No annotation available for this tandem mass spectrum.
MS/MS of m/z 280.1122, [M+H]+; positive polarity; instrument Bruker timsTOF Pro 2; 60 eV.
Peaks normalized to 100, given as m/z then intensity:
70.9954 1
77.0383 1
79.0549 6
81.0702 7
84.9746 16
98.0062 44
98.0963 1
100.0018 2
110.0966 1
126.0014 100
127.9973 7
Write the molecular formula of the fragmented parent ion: C13H18N3O2S+. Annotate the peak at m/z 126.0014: C5H4NOS+. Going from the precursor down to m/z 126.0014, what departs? C8H14N2O. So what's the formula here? C13H17N3O2S. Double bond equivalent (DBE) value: 7. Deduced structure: Cc1nc(C(=O)N2CC(=O)NC3CCCCC32)cs1. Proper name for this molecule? 4-(2-methyl-1,3-thiazole-4-carbonyl)-decahydroquinoxalin-2-one.
